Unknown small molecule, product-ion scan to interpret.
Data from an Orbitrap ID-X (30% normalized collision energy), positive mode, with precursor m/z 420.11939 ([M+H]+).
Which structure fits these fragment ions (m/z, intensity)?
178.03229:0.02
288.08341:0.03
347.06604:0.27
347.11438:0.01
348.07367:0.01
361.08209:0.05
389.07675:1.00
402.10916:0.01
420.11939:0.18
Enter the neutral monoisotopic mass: 419.1115. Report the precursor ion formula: C20H20F2N3O3S+. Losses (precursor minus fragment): CH5N (methylamine) to 389.07675. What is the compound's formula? C20H19F2N3O3S. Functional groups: amide; methoxy; thioether; benzene ring; imidazole. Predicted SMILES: c1cc(OC(F)F)ccc1-n1c(-c2ccc(OC)cc2)cnc1SCC(=O)NC.
